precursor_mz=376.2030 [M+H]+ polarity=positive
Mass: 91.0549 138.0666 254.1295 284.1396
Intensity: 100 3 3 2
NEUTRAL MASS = 375.1947
FORMULA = C23H25N3O2
FRAGMENTS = 254.1295 C15H16N3O+; 138.0666 C6H8N3O+; 91.0549 C7H7+
SMILES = OCC1CN(c2nccc(OCc3ccccc3)n2)CCC1c1ccccc1
INSTRUMENT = Bruker timsTOF Pro 2
COLLISION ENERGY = 40 eV
CCS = 191.8
